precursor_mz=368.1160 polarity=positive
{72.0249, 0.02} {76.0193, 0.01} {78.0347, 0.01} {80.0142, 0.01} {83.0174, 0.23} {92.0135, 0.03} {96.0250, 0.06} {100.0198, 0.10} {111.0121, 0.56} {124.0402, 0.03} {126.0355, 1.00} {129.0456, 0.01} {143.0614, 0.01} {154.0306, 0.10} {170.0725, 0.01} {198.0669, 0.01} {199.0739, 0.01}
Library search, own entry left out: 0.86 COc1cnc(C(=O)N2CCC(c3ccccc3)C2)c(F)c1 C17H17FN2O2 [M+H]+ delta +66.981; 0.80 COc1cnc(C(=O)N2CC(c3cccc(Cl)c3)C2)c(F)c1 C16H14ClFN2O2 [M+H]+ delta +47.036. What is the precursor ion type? [M+H]+. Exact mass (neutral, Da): 367.1081. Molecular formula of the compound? C18H14FN5O3. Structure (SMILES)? c1(-c2nc(-c3cccc(-n4c(C)c[nH]c4=O)c3)no2)cc(OC)cnc1F. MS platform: Bruker timsTOF Pro 2. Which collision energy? 60 eV. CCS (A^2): 193.7.
